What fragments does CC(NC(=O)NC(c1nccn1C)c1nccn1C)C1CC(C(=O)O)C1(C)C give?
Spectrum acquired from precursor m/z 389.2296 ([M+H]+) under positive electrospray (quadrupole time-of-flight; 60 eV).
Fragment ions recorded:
large (above 30% of base peak):
107.061 175.099
medium (5-30%):
83.061 93.046 110.072 120.056 134.072 148.087 160.075
small (below 5%):
95.061 119.061 120.069 121.075 136.051 146.072 158.072 159.069
CCS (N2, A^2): 190.0
